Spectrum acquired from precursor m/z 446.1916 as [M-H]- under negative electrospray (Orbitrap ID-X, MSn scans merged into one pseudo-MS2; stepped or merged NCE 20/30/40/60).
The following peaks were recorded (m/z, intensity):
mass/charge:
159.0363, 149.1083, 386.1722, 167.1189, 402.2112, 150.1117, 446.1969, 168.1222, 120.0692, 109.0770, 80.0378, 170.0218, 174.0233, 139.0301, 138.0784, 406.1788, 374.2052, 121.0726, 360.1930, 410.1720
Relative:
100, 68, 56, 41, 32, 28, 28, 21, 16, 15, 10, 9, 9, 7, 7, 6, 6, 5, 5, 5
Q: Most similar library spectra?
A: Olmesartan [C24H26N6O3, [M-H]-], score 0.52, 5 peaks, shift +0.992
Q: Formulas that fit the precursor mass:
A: C15H34FN5O5S2 (+0.8 ppm), C21H24F3N7O (-1.3 ppm), C16H33ClF2N5O3P (+2.5 ppm), C17H36Cl2FN5OS (-2.9 ppm); 75 CHNOPSFCl formulas within 5 ppm
Q: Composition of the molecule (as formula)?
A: C21H24F3N7O
Q: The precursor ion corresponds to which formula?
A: C21H23F3N7O-
Q: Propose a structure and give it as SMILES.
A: n1c(NC)nc(C)nc1NC1CCCC(C(=O)NCc2ccc(C#N)cc2C(F)(F)F)C1
